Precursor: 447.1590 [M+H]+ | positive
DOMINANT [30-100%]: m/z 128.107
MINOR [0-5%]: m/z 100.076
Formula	C22H24ClFN4O3
Smiles	COc1cc2ncnc(Nc3ccc(F)c(Cl)c3)c2cc1OCCCN1CCOCC1
Name	Gefitinib
Instrument	Orbitrap ID-X
Collision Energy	NCE 30%
